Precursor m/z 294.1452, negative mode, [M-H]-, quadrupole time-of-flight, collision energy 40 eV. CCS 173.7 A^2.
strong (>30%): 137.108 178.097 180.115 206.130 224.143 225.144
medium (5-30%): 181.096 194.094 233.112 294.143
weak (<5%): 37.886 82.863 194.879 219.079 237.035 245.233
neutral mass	295.1532
formula	C14H21N3O4
smiles	CCn1cc(C(=O)N2CCOC(C(=O)O)C2)c(C(C)C)n1
